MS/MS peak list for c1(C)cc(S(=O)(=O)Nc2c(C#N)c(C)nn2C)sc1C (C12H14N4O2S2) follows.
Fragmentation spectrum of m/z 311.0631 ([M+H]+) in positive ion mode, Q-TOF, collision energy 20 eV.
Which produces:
w, up to 5%: 111.0267 [C6H7S+] / 177.0043 [C6H9O2S2+]
m, 5 to 30%: 136.0747 / 127.0216 / 135.0677 [C6H7N4+] / 247.1023
s, over 30%: 311.0636 [C12H15N4O2S2+] / 199.0290 [C6H7N4O2S+] / 174.9888 [C6H7O2S2+]
CCS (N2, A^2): 166.9
